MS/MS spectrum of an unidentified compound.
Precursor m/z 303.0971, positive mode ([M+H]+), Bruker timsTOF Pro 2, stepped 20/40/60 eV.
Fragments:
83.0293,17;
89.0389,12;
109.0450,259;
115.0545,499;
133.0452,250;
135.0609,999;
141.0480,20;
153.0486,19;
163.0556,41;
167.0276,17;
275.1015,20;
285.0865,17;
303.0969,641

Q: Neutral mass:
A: 302.0889
Q: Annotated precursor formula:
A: C16H16FN2OS+
Q: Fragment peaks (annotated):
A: 163.0556 C10H8FO+; 135.0609 C9H8F+; 133.0452 C9H6F+; 115.0545 C9H7+; 109.0450 C7H6F+
Q: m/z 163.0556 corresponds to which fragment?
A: C10H8FO+
Q: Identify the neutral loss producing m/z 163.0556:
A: C6H8N2S
Q: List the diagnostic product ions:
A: 109.0450 = fluorobenzyl
Q: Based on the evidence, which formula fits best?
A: C16H15FN2OS
Q: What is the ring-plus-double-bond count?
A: 10
Q: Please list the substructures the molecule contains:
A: amide; benzene ring; thiazole; aryl fluoride
Q: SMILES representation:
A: O=C(Nc1nc(C2CC2)cs1)C1(c2ccc(F)cc2)CC1
